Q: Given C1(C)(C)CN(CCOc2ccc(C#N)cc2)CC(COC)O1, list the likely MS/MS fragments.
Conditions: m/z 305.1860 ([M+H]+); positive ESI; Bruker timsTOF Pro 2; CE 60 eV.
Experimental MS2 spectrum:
{84.081, 100} "C5H10N+" | {102.034, 52} "C7H4N+" | {91.055, 36} "C7H7+" | {116.050, 36} "C8H6N+" | {96.081, 32} "C6H10N+" | {82.065, 30} "C5H8N+" | {112.112, 21} "C7H14N+" | {118.065, 15} "C8H8N+" | {128.050, 15} "C9H6N+" | {68.049, 12} "C4H6N+" | {70.065, 12} "C4H8N+" | {94.065, 11} "C6H8N+" | {108.081, 10} "C7H10N+" | {75.023, 9} "C6H3+" | {146.060, 9} "C9H8NO+" | {98.097, 8} "C6H12N+"
Collision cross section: 181.6
